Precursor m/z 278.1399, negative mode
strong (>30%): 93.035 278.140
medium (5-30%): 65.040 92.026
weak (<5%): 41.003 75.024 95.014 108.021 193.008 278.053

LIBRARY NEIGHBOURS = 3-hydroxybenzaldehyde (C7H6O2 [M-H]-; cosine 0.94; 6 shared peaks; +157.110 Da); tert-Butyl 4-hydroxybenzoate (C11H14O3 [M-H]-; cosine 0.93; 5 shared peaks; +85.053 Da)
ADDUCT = [M-H]-
CANDIDATE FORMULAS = C15H21NO4 (+0.4 ppm), C12H22FNO5 (-3.7 ppm), C8H18F5N5 (-3.8 ppm), C9H22N5O3P (+4.1 ppm); 8 CHNOPSFCl formulas within 5 ppm
FORMULA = C15H21NO4
PRECURSOR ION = C15H20NO4-
FRAGMENTS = 93.035 C6H5O-; 92.026 C6H4O-; 65.040 C5H5-
SMILES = CCC1COCCN1CCOc1cccc(C(=O)O)c1
INSTRUMENT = Orbitrap ID-X, MSn scans merged into one pseudo-MS2
COLLISION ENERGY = stepped or merged NCE 20/30/40/60
